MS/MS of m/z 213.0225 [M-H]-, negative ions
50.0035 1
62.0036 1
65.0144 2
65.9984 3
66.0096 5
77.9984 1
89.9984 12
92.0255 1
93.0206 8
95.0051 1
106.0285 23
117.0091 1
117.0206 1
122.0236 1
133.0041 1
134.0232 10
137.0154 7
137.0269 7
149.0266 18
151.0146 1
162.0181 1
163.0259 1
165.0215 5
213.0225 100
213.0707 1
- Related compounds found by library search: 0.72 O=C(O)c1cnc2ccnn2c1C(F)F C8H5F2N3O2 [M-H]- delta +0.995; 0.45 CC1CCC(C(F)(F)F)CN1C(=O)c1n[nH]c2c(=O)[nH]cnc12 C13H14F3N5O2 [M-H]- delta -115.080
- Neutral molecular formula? C7H4F2N4O2
- Annotate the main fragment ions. 165.0215 C6H2FN4O-; 149.0266 C6H2FN4-; 134.0232 C5H2N4O-
- Connectivity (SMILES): O=C(O)c1cnc2ncnn2c1C(F)F
- Instrument: Orbitrap ID-X
- Which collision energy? NCE 20/45/60 merged
